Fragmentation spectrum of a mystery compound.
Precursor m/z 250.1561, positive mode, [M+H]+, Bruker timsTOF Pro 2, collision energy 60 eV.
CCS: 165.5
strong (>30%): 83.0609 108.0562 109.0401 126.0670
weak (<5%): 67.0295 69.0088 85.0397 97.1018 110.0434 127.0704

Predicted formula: C13H19N3O2. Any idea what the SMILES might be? Cc1cc(NC(=O)CC2CCCCC2)nc(=O)[nH]1.
